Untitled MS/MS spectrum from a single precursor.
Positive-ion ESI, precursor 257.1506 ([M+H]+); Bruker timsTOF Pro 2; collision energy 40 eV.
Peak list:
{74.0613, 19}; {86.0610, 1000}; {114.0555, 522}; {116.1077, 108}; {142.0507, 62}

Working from [M+H]+: M = 257.1506 - 1.0073 = 256.1433 Da.
Against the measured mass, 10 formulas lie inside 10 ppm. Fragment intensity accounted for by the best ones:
C9H21FN2O5 -0.5 ppm, 11%
C12H20N2O4 +4.0 ppm, 100%
C10H22F2N2OS +4.8 ppm, 70%
C10H17FN6O -5.7 ppm, 100%
C7H21ClN6O2 +7.3 ppm, 11%
Result: C12H20N2O4 (+4.0 ppm, RDBE 4). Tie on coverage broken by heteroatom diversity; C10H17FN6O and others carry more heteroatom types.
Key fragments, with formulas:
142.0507 C6H8NO3+, loss of C6H13NO
116.1077 C6H14NO+, loss of C6H7NO3
114.0555 C5H8NO2+, loss of C7H13NO2
86.0610 C4H8NO+, loss of C8H13NO3
Interpreted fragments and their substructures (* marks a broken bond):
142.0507 *C(=O)CN1CCOCC1=O
116.1077 *N1CCOCC(C)C1
114.0555 *CN1CCOCC1=O
Annotation: C(C(=O)N1CCOCC(C)C1)N1CCOCC1=O, C12H20N2O4
